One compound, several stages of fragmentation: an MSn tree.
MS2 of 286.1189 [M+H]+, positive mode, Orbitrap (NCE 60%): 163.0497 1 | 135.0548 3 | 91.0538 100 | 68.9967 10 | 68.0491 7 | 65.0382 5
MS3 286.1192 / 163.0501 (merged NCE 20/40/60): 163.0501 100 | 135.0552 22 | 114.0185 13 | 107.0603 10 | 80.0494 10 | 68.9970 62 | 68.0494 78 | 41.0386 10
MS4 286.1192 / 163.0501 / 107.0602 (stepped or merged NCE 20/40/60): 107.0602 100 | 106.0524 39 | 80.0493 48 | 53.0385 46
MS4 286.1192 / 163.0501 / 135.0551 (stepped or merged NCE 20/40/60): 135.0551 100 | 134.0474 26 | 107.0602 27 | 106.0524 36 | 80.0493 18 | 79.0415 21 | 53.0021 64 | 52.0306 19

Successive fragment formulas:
C15H16N3O3+, minus C7H9NO gives C8H7N2O2+, minus C2O2 gives C6H7N2+
C15H16N3O3+, minus C7H9NO gives C8H7N2O2+, minus CO gives C7H7N2O+
Candidate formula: C15H15N3O3
Deduced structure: O=C(NOCc1ccccc1)c1cnc(C2CC2)[nH]c1=O
